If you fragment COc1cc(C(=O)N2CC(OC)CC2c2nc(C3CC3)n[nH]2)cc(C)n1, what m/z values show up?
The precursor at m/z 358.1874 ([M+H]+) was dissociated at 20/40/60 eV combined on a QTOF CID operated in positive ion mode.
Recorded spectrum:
# Peak m/z|intensity
358.1883|1.000
150.0557|0.355
122.0604|0.141
223.1090|0.129
160.0876|0.122
123.0680|0.071
175.0985|0.038
326.1617|0.031
191.0824|0.030
136.0877|0.023
